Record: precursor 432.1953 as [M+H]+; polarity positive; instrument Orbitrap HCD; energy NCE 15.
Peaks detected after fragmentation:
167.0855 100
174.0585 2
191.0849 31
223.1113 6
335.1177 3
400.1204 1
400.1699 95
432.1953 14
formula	C22H29N3O4S
smiles	COC1(CNC(=O)NC(c2ccccc2)c2ccccc2)CCN(S(C)(=O)=O)CC1
